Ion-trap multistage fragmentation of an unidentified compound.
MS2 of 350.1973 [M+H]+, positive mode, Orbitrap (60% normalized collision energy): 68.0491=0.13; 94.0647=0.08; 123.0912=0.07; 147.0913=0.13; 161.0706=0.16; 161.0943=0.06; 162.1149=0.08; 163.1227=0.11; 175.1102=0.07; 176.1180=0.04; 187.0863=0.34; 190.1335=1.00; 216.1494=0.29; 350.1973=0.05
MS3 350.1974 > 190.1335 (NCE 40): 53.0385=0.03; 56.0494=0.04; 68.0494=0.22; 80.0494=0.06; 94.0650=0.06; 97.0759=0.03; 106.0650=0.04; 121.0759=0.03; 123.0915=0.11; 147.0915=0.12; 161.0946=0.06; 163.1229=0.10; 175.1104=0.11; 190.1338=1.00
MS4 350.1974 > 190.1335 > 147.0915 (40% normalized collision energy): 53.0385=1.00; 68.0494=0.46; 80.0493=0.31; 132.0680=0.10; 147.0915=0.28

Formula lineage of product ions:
C20H24N5O+ -(C9H8N2O)-> C11H16N3+ -(C2H5N)-> C9H11N2+
1. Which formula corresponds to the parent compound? C20H23N5O
2. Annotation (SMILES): CCc1cc(N2CCN(c3nc4ccccc4o3)CC2)nc(C2CC2)n1
3. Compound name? 2-[4-(2-cyclopropyl-6-ethylpyrimidin-4-yl)piperazin-1-yl]-1,3-benzoxazole
